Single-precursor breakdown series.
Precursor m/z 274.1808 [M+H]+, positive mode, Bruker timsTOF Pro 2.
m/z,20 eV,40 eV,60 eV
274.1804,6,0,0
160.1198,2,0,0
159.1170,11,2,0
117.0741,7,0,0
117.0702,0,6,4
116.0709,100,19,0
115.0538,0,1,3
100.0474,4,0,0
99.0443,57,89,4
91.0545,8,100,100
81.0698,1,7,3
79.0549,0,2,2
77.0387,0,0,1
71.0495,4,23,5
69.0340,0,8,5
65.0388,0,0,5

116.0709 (C5H10NO2+) rules the low-energy spectrum, and 91.0545 (C7H7+) rules the high-energy one.
FRAGMENTS	159.1170 C12H15+, 116.0709 C5H10NO2+, 99.0443 C5H7O2+, 91.0545 C7H7+, 71.0495 C4H7O+
FORMULA	C17H23NO2
SMILES	O=C(NC1(Cc2ccccc2)CCCC1)C1CCOC1
